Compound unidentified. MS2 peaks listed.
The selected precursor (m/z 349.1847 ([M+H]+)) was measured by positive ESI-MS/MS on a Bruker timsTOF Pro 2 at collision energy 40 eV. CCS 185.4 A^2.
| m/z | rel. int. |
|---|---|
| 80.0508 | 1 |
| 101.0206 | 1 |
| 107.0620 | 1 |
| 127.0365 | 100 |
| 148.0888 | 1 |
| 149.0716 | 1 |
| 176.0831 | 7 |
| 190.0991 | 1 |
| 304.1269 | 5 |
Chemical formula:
C18H22F2N4O
What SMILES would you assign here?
CNc1cc(C(=O)N(CCN(C)C)Cc2ccc(F)c(F)c2)ccn1
